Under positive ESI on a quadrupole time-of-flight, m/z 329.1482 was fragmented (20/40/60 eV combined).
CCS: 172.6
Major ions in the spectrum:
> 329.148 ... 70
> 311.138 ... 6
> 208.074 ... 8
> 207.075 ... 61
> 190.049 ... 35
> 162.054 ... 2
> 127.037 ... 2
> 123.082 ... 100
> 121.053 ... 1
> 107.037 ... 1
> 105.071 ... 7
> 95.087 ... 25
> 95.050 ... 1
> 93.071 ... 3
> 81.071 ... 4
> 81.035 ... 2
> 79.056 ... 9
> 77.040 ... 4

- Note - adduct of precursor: [M+H]+
- Molecular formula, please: C16H19F3N2O2
- State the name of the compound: N-{[6-(2,2,2-trifluoroethoxy)pyridin-2-yl]methyl}spiro[2.4]heptane-1-carboxamide
- What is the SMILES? O=C(NCc1cccc(OCC(F)(F)F)n1)C1CC12CCCC2
